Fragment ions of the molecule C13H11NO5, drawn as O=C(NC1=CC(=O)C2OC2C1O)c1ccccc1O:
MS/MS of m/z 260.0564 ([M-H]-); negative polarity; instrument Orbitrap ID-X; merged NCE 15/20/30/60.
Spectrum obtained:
93.0341 978 C6H5O-
122.0243 678 C6H4NO2-
123.0083 597 C6H3O3-
136.0400 999 C7H6NO2-
137.0240 811 C7H5O3-
140.0349 822 C6H6NO3-
242.0451 388 C13H8NO4-
260.0555 398 C13H10NO5-
